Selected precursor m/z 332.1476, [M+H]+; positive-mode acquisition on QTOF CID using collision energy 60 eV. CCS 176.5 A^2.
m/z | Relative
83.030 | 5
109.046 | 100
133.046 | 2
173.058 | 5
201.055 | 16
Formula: C16H20F3NO3
Degrees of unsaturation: 6
Structural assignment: COC1CC(CO)N(C(=O)c2ccc(CCC(F)(F)F)cc2)C1
